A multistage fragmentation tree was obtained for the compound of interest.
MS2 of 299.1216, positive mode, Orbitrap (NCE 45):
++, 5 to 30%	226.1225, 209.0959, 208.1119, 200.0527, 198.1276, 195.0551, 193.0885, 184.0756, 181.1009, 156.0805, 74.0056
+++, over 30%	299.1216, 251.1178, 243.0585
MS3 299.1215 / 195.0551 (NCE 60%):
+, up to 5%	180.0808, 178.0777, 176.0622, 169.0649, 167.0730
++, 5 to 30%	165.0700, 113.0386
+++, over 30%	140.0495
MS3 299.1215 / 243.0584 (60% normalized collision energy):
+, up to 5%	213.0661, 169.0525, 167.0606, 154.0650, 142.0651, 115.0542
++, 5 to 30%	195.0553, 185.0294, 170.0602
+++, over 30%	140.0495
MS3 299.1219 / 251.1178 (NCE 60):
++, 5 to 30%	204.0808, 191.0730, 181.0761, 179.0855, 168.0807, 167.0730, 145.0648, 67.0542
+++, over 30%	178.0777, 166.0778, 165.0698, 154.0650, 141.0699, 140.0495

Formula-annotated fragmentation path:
C17H19N2OS+, minus C5H12S gives C12H7N2O+
C17H19N2OS+, minus C4H8 gives C13H11N2OS+
C17H19N2OS+, minus CH4S gives C16H15N2O+
{"adduct": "[M+H]+", "formula": "C17H18N2OS", "smiles": "CSc1nc(=O)c2c([nH]1)-c1ccccc1CC21CCCC1"}
